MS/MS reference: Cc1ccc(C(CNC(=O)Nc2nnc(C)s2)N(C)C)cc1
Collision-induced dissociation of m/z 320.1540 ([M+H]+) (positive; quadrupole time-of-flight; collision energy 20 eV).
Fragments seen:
(116.028,4) (134.097,37) (142.007,10) (160.076,23) (205.134,100) (275.097,23) (277.095,2) (320.153,4)
Ion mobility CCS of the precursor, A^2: 178.2
